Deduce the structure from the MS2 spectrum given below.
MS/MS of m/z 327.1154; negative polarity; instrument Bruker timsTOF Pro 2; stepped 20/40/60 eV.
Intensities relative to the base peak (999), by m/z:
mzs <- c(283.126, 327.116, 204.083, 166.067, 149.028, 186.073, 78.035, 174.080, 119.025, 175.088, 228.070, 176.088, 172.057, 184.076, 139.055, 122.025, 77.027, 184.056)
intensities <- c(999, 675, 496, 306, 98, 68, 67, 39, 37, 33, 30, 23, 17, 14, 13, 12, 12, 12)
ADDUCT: [M-H]-
NEUTRAL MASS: 328.1223
PRECURSOR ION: C18H16FN2O3-
FRAGMENTS: 283.126 C17H16FN2O-; 204.083 C12H11FNO-; 186.073 C12H9FN-; 166.067 C12H8N-; 149.028 C8H4FNO-
NEUTRAL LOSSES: CO2 (carbon dioxide) to 283.126
FORMULA: C18H17FN2O3
RDBE: 11
GROUPS: carboxylic acid; amide; benzene ring; pyridine; aryl fluoride
SMILES: C1CC1CN(Cc1ccc(F)cc1)C(=O)c1cc(C(=O)O)ccn1
